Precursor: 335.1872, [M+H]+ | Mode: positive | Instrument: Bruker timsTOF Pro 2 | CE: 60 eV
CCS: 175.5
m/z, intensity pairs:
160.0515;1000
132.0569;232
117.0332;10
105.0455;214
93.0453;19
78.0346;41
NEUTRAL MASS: 334.1794
FRAGMENTS: 160.0515 C8H6N3O+, 132.0569 C7H6N3+, 78.0346 C5H4N+
FORMULA: C20H22N4O
RDBE: 12
GROUPS: amide, benzene ring, pyrrolidine, pyrazole, pyrimidine
SMILES: Cc1ccn2ncc(C(=O)N3CCCC3CCc3ccccc3)c2n1
